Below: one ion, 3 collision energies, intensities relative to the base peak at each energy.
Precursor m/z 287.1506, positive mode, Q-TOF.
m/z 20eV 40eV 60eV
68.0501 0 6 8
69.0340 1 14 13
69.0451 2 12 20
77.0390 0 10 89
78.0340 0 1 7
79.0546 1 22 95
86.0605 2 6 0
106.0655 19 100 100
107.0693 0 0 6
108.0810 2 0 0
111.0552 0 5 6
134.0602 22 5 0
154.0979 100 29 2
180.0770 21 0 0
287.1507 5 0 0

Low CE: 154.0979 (C7H12N3O+) most intense. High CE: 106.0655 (C7H8N+) most intense.
Adduct	[M+H]+
Fragments	180.0770 C8H10N3O2+, 154.0979 C7H12N3O+, 134.0602 C8H8NO+, 106.0655 C7H8N+, 77.0390 C6H5+, 69.0451 C3H5N2+, 69.0340 C4H5O+
Formula	C15H18N4O2
Smiles	OC1CC(NC(=O)c2[nH]ccc2C2CC2)C1n1cccn1
Name	3-cyclopropyl-N-[(1S,2R,3R)-3-hydroxy-2-(1H-pyrazol-1-yl)cyclobutyl]-1H-pyrrole-2-carboxamide
